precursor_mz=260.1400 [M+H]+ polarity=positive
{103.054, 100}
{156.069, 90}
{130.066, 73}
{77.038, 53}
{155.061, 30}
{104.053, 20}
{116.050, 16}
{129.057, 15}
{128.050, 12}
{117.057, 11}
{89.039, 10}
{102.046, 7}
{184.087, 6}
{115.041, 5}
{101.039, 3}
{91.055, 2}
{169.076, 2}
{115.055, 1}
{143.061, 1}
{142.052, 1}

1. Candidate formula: C14H17N3O2
2. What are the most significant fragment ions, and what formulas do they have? 156.069 C10H8N2+; 130.066 C9H8N+; 77.038 C6H5+
3. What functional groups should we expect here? amide; benzene ring; imidazole
4. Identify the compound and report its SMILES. CCOCC(=O)NCc1ccccc1-n1ccnc1
5. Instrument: Bruker timsTOF Pro 2
6. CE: 60 eV
7. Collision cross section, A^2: 160.9
